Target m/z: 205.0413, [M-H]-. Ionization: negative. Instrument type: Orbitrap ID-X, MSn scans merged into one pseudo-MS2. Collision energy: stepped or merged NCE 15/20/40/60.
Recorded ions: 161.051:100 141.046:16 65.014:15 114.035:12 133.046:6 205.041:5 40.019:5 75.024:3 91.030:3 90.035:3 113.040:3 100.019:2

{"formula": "C10H7FN2O2", "smiles": "O=C(O)c1cc(-c2ccccc2F)n[nH]1"}
